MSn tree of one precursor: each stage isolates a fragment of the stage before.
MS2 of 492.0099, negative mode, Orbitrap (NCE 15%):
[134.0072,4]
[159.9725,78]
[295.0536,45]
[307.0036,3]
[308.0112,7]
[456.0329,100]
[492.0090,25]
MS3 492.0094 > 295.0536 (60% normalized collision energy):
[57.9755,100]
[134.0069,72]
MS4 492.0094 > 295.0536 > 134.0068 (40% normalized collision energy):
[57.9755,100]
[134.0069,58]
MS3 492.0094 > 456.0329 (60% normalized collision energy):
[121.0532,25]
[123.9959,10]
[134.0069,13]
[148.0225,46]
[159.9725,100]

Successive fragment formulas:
C22H17Cl3N3O2S- -(ClH)-> C22H16Cl2N3O2S-
{"adduct": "[M+Cl]-", "formula": "C22H17Cl2N3O2S", "smiles": "Cc1cc(OCc2nc3ccccc3s2)ccc1NC(=O)Nc1ccc(Cl)c(Cl)c1", "name": "diflapolin"}
